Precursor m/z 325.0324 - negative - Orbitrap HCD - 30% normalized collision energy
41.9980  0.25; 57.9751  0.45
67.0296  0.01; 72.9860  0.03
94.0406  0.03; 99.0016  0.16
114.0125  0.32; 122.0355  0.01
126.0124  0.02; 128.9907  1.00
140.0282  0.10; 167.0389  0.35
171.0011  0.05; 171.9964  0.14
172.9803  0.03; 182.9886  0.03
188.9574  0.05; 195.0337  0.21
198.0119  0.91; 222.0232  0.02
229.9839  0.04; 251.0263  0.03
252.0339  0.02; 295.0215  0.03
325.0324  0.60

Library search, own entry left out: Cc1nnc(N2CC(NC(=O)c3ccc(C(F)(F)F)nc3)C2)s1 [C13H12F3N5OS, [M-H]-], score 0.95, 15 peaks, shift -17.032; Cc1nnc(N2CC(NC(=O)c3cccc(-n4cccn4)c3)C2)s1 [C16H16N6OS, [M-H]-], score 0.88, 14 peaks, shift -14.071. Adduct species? [M-H]-. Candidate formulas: C8H17F2O7PS (-1.2 ppm), C9H17ClF2O6S (-1.7 ppm), C10H15O10P (-1.9 ppm), C13H12ClFN4OS (-2.3 ppm); 50 CHNOPSFCl formulas within 5 ppm. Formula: C13H12ClFN4OS. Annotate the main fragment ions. 128.9907 C6H3ClF-; 41.9980 CNO-. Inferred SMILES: Cc1nnc(N2CC(NC(=O)c3cc(F)cc(Cl)c3)C2)s1.
